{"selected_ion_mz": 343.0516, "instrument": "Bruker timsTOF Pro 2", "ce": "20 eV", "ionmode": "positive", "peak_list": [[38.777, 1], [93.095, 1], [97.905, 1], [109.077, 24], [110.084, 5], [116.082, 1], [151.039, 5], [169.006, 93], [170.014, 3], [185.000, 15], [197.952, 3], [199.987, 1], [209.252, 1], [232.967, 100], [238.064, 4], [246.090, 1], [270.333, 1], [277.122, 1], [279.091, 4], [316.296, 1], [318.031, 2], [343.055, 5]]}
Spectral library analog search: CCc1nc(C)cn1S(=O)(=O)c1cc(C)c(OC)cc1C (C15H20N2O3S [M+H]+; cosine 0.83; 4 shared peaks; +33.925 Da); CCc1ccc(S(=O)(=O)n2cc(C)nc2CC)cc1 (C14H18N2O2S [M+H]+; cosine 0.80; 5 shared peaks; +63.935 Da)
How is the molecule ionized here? [M+H]+
Mass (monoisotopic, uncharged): 342.0441
Possible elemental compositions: C14H15ClN2O4S (+0.6 ppm), C9H10ClF3N6O3 (-3.4 ppm), C8H15F4N2O4PS (+5.0 ppm), C10H11ClN8O2S (+8.5 ppm); 129 CHNOPSFCl formulas within 10 ppm
What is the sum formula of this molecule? C14H15ClN2O4S
Assign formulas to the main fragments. 232.967 C8H6ClO4S+, 110.084 C6H10N2+, 109.077 C6H9N2+
Give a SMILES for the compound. C1COc2cc(Cl)c(S(=O)(=O)NC3(C#N)CC3(C)C)cc2O1
